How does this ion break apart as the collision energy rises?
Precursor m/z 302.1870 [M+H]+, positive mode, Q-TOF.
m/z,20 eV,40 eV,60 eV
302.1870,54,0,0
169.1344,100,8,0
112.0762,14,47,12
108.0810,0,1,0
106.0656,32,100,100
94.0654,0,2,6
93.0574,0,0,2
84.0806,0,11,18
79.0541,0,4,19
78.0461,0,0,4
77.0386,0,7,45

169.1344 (C9H17N2O+) dominates at low energy and 106.0656 (C7H8N+) at high energy.
Which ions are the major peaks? 169.1344 C9H17N2O+, 112.0762 C6H10NO+, 106.0656 C7H8N+, 84.0806 C5H10N+, 79.0541 C6H7+, 77.0386 C6H5+. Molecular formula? C17H23N3O2. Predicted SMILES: c1ccccc1NCC(=O)N1CCC(C(=O)NC2CC2)CC1.
